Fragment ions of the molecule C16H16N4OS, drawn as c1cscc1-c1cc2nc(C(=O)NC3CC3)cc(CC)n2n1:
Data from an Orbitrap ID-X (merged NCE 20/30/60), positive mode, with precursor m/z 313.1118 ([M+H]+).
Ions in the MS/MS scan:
53.0385 ; intensité 17.5 / 176.0277 ; intensité 46.4 / 188.0277 ; intensité 6.8 / 194.0712 ; intensité 5.0 / 201.0481 ; intensité 2.0 / 213.0355 ; intensité 9.7 <C11H7N3S+> / 228.0590 ; intensité 6.0 <C12H10N3S+> / 246.0693 ; intensité 100.0 / 295.1011 ; intensité 4.0 <C16H15N4S+> / 313.1115 ; intensité 26.6 <C16H17N4OS+>
